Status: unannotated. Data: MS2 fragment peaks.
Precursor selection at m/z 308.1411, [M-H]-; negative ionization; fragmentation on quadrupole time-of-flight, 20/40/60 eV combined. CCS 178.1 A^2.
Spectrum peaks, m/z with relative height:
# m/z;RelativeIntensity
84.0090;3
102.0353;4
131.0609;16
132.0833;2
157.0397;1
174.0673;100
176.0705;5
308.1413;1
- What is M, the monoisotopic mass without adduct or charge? 309.1477
- What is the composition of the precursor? C18H18N3O2-
- Annotate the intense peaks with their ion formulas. 176.0705 C10H10NO2-, 174.0673 C9H8N3O-, 131.0609 C8H7N2-, 102.0353 C7H4N-
- Annotate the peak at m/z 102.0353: C7H4N-
- Precursor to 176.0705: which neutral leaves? C8H8N2
- What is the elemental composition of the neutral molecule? C18H19N3O2
- Rings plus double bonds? 11
- Detected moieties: alcohol; nitrile; urea; benzene ring
- Tentative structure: c1cc(C#N)cc(CNC(=O)NC(CO)Cc2ccccc2)c1
